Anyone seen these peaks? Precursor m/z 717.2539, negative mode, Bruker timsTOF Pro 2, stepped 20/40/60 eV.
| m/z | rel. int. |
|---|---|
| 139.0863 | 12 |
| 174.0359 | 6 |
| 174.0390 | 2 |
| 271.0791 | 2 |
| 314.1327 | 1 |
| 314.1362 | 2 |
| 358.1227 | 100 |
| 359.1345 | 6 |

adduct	[2M-H]-
formula	C18H21N3O3S
smiles	CC(C)C1C(=O)NCCN1Cc1csc(-c2cccc(C(=O)O)c2)n1
name	3-(4-{[3-oxo-2-(propan-2-yl)piperazin-1-yl]methyl}-1,3-thiazol-2-yl)benzoic acid
